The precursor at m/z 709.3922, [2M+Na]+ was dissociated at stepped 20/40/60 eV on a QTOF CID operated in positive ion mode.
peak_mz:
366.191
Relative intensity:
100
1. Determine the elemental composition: C18H25N5O2
